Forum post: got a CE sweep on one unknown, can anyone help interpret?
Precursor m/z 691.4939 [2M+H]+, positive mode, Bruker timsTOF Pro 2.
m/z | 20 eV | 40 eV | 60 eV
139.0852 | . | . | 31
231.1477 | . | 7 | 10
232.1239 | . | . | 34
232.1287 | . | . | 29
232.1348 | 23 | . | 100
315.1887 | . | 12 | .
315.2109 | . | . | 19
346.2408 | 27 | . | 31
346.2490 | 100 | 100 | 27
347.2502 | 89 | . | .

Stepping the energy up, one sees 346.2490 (C20H32N3O2+) lose its lead to 232.1348 (C14H18NO2+).
fragments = 346.2490 C20H32N3O2+; 232.1348 C14H18NO2+; 231.1477 C14H19N2O+; 139.0852 C7H11N2O+
formula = C20H31N3O2
smiles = CNC1CCCN(C(=O)c2ccc(CN3CC(C)OC(C)C3)cc2)C1
